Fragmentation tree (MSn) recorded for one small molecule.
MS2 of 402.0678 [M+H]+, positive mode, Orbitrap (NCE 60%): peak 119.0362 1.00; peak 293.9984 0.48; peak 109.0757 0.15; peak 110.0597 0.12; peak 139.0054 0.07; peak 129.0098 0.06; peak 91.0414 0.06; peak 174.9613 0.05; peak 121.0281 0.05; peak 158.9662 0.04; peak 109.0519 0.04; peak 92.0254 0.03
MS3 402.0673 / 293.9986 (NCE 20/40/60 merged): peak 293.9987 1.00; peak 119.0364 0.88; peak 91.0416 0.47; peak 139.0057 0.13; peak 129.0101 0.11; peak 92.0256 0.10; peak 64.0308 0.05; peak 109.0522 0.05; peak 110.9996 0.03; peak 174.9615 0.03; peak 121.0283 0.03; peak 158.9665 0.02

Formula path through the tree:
C19H17ClN3O3S+, minus C6H8N2 gives C13H9ClNO3S+
Formula: C19H16ClN3O3S
Smiles: O=C(NCc1ccccn1)c1ccc(NS(=O)(=O)c2cccc(Cl)c2)cc1
